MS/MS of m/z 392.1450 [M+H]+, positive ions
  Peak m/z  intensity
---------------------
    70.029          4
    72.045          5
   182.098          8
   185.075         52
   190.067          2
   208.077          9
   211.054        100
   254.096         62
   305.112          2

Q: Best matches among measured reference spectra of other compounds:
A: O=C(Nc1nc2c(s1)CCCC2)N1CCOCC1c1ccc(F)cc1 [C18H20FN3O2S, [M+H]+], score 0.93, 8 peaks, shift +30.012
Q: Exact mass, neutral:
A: 391.1366
Q: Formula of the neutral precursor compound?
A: C19H22FN3O3S
Q: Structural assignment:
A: O=C(Nc1ncc(C2CCOCC2)s1)N1CCOCC1c1ccc(F)cc1
Q: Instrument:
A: Bruker timsTOF Pro 2
Q: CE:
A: 40 eV
Q: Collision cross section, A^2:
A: 193.5
